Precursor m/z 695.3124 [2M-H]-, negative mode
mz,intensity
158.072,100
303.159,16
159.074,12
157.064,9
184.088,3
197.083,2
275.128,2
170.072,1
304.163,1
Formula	C20H20N4O2
Smiles	Cc1ccccc1C(C(=O)O)N1CCn2c(nnc2-c2ccccc2)C1
Instrument	Bruker timsTOF Pro 2
Collision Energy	60 eV
Ccs	275.2
